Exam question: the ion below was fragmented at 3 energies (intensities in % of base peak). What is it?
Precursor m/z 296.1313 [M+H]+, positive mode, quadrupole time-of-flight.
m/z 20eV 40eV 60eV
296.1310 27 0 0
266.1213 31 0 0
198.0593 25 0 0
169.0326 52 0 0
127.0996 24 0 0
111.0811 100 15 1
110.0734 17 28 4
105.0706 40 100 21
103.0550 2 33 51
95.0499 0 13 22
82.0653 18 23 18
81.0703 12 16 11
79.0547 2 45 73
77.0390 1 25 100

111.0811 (C7H11O+) is most intense at low collision energy but is overtaken by 77.0390 (C6H5+) at high collision energy.
formula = C15H21NO3S
smiles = O=S(=O)(NC1CC12CCOCC2)c1cccc(CC)c1
